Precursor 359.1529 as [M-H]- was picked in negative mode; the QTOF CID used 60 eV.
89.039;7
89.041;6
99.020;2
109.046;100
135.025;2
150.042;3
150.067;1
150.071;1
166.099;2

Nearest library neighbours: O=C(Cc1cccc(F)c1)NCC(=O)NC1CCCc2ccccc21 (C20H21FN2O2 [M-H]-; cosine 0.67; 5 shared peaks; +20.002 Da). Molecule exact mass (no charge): 360.1598. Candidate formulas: C12H29ClN4O4S (+1.0 ppm), C18H21FN4O3 (+1.1 ppm), C18H24ClF3N2 (+6.0 ppm), C12H30Cl2N6S (-7.8 ppm); 76 CHNOPSFCl formulas within 10 ppm. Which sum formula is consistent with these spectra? C18H21FN4O3. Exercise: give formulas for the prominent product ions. 109.046 C7H6F-, 89.039 C7H5-. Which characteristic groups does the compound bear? amide, benzene ring, piperidine, aryl fluoride. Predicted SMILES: Cc1noc(C2CCN(C(=O)CNC(=O)Cc3cccc(F)c3)CC2)n1.
